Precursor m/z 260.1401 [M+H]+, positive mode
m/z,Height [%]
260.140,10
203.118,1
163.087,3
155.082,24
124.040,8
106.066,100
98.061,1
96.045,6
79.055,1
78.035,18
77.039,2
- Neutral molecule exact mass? 259.1321
- Determine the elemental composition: C14H17N3O2
- Neutral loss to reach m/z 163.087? C5H7NO
- Structure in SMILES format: Cc1nc(C)c(C(=O)N(C)C(C)c2ccccn2)o1
- Any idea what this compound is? N,2,4-trimethyl-N-[1-(pyridin-2-yl)ethyl]-1,3-oxazole-5-carboxamide
- MS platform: Bruker timsTOF Pro 2
- CE: 20/40/60 eV combined
- Collision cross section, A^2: 160.3
